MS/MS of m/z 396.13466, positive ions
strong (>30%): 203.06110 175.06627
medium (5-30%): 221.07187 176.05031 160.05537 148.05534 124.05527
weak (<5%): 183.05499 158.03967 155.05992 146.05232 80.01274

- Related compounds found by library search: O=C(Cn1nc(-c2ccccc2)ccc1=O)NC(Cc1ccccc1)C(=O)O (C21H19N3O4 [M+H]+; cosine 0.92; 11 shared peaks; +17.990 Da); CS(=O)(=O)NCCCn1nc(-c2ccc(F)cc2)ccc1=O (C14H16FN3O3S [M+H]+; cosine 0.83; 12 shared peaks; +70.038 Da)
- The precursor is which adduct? [M+H]+
- Formula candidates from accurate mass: C21H18FN3O4 (-1.9 ppm), C17H27Cl2NO5 (+1.9 ppm), C14H29ClF2NO3PS (+2.9 ppm), C11H22ClN9O3S (+4.8 ppm); 75 CHNOPSFCl formulas within 5 ppm
- So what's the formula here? C21H18FN3O4
- Assigned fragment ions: 203.06110 C11H8FN2O+; 175.06627 C10H8FN2+; 155.05992 C10H7N2+
- Which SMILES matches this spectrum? O=C(Cn1nc(-c2ccccc2F)ccc1=O)NC(Cc1ccccc1)C(=O)O
- Instrument: Orbitrap ID-X
- Energy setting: 60% (normalized)
